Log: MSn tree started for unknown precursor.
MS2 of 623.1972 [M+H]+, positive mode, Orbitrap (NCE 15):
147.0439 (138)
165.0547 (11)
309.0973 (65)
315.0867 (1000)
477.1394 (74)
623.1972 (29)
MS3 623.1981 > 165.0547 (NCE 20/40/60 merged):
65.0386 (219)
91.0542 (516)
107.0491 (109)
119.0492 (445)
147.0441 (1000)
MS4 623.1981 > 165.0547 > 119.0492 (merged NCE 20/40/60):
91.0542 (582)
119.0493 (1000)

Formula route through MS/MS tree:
C29H35O15+ -(C20H26O12)-> C9H9O3+ -(CH2O2)-> C8H7O+
Formula: C29H34O15
Smiles: COc1ccc(-c2cc(=O)c3c(O)c(OC)c(OC4OC(CO)C(O)C(O)C4OC4OC(C)C(O)C(O)C4O)cc3o2)cc1
